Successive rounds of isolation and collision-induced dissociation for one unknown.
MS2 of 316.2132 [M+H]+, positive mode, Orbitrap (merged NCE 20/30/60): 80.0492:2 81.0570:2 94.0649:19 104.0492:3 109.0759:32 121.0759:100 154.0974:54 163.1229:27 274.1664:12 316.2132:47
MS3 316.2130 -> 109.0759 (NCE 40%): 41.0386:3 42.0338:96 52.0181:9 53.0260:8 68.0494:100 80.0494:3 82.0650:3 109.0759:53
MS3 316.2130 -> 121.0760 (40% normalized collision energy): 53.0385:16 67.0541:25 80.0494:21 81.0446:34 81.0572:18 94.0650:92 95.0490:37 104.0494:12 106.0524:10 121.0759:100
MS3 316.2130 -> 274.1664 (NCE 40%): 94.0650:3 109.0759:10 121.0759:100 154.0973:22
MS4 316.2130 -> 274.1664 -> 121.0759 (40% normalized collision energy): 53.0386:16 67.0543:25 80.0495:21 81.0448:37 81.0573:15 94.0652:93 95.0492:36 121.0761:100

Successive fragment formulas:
C17H26N5O+ -(C11H17N3O)-> C6H9N2+
C17H26N5O+ -(C10H17N3O)-> C7H9N2+
C17H26N5O+ -(C3H6)-> C14H20N5O+ -(C7H11N3O)-> C7H9N2+
Question: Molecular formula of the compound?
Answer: C17H25N5O
Question: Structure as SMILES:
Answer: Cc1n[nH]c(C)c1CC(=O)NC1CCCc2cnn(C(C)C)c21
